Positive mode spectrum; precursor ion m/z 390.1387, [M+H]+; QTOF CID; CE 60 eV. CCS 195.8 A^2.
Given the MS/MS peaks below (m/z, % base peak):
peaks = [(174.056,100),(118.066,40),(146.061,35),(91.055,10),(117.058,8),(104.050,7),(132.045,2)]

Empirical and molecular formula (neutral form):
C20H21ClFN3O2
What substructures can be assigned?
amide, lactam, tertiary amine, benzene ring, aryl fluoride, aryl chloride
Enter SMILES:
CN(C)C(CNC(=O)c1ccc2c(c1)CCC(=O)N2)c1c(F)cccc1Cl
